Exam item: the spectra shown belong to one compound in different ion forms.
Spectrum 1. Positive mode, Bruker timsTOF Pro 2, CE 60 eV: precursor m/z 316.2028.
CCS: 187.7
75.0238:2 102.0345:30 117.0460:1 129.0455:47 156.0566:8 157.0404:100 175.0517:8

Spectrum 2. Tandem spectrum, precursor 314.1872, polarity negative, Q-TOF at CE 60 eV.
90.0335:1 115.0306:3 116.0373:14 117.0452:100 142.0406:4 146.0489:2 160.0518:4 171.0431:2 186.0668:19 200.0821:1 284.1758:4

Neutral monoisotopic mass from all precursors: 315.1955 from 316.2028 as [M+H]+; 315.1945 from 314.1872 as [M-H]-.
{"formula": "C18H25N3O2", "fragments": "from the [M-H]- precursor, 186.0668 C10H8N3O-, 160.0518 C8H6N3O-, 142.0406 C8H4N3-, 117.0452 C7H5N2-, 116.0373 C7H4N2-", "smiles": "CC(CC1CCCCC1)NC(=O)c1cccc2[nH]c(CO)nc12"}
